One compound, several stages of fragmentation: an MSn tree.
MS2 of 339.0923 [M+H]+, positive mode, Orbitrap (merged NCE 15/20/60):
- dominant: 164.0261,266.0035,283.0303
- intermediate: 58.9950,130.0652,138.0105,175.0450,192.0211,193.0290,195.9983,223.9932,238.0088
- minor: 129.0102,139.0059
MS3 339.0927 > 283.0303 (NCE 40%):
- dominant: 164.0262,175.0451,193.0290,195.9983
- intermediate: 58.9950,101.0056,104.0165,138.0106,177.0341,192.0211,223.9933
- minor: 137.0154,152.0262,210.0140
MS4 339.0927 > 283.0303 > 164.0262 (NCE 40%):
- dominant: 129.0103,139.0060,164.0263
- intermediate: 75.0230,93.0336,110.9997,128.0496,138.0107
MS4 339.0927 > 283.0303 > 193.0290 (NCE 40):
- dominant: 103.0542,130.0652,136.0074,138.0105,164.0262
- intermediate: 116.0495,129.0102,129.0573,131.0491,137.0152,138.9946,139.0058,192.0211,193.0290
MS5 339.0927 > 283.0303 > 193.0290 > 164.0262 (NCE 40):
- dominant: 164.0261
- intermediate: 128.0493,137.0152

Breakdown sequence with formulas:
C16H20ClN2O2S+ -(C4H8)-> C12H12ClN2O2S+ -(C3H5NO2S)-> C9H7ClN+
C16H20ClN2O2S+ -(C4H8)-> C12H12ClN2O2S+ -(C2H4NOS)-> C10H8ClNO+ -(CHO)-> C9H7ClN+
Formula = C16H19ClN2O2S
Smiles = CC(C)(C)NC(=O)CSCc1cc(-c2ccc(Cl)cc2)no1
